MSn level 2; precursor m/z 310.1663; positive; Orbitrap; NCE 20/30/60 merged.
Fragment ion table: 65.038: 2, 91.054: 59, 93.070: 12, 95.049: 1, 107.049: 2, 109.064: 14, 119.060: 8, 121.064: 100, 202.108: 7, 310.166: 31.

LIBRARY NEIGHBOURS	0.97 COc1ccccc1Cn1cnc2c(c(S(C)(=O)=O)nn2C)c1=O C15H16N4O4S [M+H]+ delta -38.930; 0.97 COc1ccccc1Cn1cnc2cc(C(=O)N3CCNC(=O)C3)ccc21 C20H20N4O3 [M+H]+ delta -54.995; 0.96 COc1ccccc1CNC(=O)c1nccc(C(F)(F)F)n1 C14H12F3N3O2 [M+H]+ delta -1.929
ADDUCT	[M+H]+
CANDIDATE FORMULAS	C17H19N5O (+0.2 ppm), C9H20F5N5O (+0.7 ppm), C9H23N7O3S (+2.3 ppm); 10 CHNOPSFCl formulas within 5 ppm
FORMULA	C17H19N5O
GROUPS	methoxy, benzene ring, pyrazole, pyrimidine
SMILES	COc1ccccc1CNc1cc(-n2nc(C)cc2C)ncn1
